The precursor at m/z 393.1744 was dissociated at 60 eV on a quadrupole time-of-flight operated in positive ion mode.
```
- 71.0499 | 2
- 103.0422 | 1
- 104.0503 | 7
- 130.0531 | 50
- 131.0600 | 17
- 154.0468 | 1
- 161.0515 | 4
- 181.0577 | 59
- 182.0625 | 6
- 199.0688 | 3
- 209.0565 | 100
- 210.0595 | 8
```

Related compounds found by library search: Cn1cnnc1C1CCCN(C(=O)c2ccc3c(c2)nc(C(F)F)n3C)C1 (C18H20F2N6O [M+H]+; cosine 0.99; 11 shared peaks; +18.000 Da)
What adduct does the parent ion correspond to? [M+H]+
Neutral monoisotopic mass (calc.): 392.1660
Top-ranked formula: C19H22F2N4O3
Interpreted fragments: 181.0577 C9H7F2N2+; 161.0515 C9H6FN2+; 130.0531 C8H6N2+
Product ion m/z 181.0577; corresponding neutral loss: C10H16N2O3
Report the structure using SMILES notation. Cn1c(C(F)F)nc2cc(C(=O)N3CCN(C(=O)C4CCCO4)CC3)ccc21
